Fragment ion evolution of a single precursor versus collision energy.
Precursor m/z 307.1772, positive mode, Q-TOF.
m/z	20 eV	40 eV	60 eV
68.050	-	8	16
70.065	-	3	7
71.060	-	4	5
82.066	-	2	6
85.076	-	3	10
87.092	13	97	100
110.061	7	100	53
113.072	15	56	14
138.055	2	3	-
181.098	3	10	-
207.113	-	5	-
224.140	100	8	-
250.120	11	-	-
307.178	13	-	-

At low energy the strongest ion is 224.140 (C11H18N3O2+), but at high energy 87.092 (C4H11N2+) outgrows it.
Which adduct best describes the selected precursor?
[M+H]+
What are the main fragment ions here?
250.120 C12H16N3O3+, 224.140 C11H18N3O2+, 181.098 C9H13N2O2+, 113.072 C5H9N2O+, 110.061 C6H8NO+, 87.092 C4H11N2+, 68.050 C4H6N+
Formula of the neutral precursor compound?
C15H22N4O3
What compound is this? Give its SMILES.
C=CCNC(=O)N1CCN(C(=O)Cc2c(C)noc2C)CC1
